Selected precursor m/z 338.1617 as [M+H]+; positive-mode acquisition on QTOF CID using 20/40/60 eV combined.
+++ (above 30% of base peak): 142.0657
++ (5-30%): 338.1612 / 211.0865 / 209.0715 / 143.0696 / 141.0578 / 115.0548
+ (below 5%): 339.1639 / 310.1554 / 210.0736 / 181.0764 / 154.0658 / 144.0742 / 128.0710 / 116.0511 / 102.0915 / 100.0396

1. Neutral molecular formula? C18H19N5O2
2. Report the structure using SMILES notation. c1(Cn2cc(C(=O)N3CCC(OC)C3)nn2)ccc2ncccc2c1
3. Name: 6-{[4-(3-methoxypyrrolidine-1-carbonyl)-1H-1,2,3-triazol-1-yl]methyl}quinoline
